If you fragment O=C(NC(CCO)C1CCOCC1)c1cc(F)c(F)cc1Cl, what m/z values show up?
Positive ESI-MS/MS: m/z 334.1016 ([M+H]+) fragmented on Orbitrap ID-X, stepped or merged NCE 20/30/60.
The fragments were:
│ Peak m/z │ height │
│ 174.975 │ 1.00 │
│ 316.091 │ 0.52 │
│ 192.002 │ 0.39 │
│ 79.054 │ 0.30 │
│ 97.065 │ 0.24 │
│ 95.085 │ 0.21 │
│ 81.070 │ 0.21 │
│ 334.102 │ 0.19 │
│ 67.054 │ 0.16 │
│ 55.054 │ 0.13 │
│ 107.085 │ 0.12 │
│ 91.054 │ 0.11 │
│ 143.107 │ 0.06 │
│ 258.049 │ 0.06 │
│ 125.096 │ 0.06 │
│ 288.060 │ 0.05 │
│ 56.049 │ 0.04 │
│ 95.049 │ 0.04 │
